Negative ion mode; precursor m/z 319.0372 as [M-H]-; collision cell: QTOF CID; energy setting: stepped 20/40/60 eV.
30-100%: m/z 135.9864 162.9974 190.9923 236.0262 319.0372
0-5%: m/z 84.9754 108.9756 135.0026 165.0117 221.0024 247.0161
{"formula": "C12H11F3N2O3S", "smiles": "COCC(=O)Nc1nc2ccc(OCC(F)(F)F)cc2s1", "name": "2-methoxy-N-[6-(2,2,2-trifluoroethoxy)-1,3-benzothiazol-2-yl]acetamide"}
